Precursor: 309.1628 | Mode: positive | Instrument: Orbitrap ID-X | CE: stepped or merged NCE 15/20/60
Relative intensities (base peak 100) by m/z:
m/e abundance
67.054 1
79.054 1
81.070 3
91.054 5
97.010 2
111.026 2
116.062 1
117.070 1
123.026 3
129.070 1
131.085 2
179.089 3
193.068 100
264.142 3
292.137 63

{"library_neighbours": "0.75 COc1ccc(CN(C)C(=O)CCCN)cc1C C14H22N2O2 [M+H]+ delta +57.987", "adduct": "[M+H]+", "formula": "C16H24N2O2S", "fragments": "292.137 C16H22NO2S+, 264.142 C15H22NOS+, 193.068 C11H13OS+, 123.026 C7H7S+, 81.070 C6H9+", "rdbe": "6", "groups": "amide, thiophene", "smiles": "CC(C)N(CC(N)=O)C(=O)c1csc(C2CCCCC2)c1"}
